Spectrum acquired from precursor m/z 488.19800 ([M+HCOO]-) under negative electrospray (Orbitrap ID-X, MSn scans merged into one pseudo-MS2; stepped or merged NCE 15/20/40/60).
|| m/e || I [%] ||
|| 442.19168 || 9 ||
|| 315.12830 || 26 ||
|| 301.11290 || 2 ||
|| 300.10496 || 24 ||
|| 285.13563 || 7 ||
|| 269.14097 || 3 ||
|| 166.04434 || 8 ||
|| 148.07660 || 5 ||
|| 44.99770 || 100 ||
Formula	C22H29N5O3S
Name	2-({6-[4-(3-METHOXYPHENYL)PIPERAZIN-1-YL]PYRIMIDIN-4-YL}SULFANYL)-N-[(OXOLAN-2-YL)METHYL]ACETAMIDE
Smiles	COc1cccc(N2CCN(c3cc(SCC(=O)NCC4CCCO4)ncn3)CC2)c1
